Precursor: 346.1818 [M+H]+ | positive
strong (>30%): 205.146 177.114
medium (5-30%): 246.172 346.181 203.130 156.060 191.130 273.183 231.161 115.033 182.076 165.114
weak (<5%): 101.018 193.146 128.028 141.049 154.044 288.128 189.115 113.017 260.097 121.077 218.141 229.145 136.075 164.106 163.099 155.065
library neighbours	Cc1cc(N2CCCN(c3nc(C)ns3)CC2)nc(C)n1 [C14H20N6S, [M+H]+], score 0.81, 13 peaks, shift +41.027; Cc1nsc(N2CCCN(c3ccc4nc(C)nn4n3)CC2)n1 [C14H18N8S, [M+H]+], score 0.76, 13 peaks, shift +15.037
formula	C16H23N7S
precursor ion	C16H24N7S+
groups	pyrrolidine; pyrimidine
smiles	C1CCN(c2nc(C)ns2)CCN1c1cc(N2CCCC2)ncn1
name	1-(3-methyl-1,2,4-thiadiazol-5-yl)-4-[6-(pyrrolidin-1-yl)pyrimidin-4-yl]-1,4-diazepane
instrument	Bruker timsTOF Pro 2
collision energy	40 eV
ccs	175.3
